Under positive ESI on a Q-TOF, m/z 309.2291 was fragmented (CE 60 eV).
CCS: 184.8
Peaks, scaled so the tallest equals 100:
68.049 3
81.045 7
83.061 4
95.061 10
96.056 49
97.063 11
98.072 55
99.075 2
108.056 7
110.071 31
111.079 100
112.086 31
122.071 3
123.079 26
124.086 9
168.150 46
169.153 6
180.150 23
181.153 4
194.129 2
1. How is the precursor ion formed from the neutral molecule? [M+H]+
2. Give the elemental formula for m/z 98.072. C4H8N3+
3. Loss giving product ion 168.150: C7H11NO2
4. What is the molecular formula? C16H28N4O2
5. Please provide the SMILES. Cn1nc(CC(C)(C)C)cc1NC(=O)CNC(=O)C(C)(C)C
